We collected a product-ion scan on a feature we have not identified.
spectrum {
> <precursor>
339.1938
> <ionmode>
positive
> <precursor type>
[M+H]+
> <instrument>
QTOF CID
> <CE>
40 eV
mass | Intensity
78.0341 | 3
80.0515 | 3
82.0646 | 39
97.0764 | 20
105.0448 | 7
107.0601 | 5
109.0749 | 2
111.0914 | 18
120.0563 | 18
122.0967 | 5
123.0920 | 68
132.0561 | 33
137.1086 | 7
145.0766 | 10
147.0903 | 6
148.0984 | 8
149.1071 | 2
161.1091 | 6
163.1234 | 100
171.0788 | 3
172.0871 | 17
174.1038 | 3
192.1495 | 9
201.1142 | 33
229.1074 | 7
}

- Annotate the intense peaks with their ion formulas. 163.1234 C10H15N2+, 123.0920 C7H11N2+, 82.0646 C5H8N+
- Which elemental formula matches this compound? C18H22N6O
- Sum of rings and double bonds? 11
- Structure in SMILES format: C1(c2c(C)nn(C)c2C)CCCN1Cc1nc(-c2cccnc2)no1
- Identify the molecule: 3-(5-{[2-(1,3,5-trimethyl-1H-pyrazol-4-yl)pyrrolidin-1-yl]methyl}-1,2,4-oxadiazol-3-yl)pyridine
